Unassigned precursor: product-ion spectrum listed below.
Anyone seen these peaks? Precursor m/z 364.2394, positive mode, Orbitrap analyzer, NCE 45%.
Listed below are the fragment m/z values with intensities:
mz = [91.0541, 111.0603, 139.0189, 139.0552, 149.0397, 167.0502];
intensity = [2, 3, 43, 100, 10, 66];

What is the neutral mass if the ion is [M+H]+? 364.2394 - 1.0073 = 363.2321 Da.
For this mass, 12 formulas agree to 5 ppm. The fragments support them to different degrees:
C20H30FN3O2 -0.2 ppm, 100%
C21H34NO2P -1.6 ppm, 75%
C15H31ClFN7 +2.1 ppm, 80%
C20H30FN3O2 accounts for the largest share of fragment intensity and is selected (-0.2 ppm, RDBE 7).
With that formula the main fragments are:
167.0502 C9H8FO2+, loss of C11H23N3
149.0397 C9H6FO+, loss of C11H25N3O
139.0552 C8H8FO+, loss of C12H23N3O
139.0189 C7H4FO2+, loss of C13H27N3
Substructures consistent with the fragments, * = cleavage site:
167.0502 *C(=O)c1cccc(F)c1OCC
139.0552 *c1cccc(F)c1OCC
139.0189 *Oc1c(F)cccc1C(*)=O
Formula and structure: C20H30FN3O2; CCOc1c(F)cccc1C(=O)N1CCC(CN2CCN(C)CC2)CC1
